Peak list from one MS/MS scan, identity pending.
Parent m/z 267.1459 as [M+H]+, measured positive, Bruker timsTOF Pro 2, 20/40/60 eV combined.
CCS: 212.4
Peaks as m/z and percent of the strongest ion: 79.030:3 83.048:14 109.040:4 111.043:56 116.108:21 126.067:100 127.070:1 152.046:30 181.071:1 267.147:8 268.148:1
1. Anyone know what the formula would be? C12H18N4O3
2. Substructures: methoxy, urea, pyrimidine
3. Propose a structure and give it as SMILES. COc1cncnc1NC(=O)NCC1(C)CCOC1
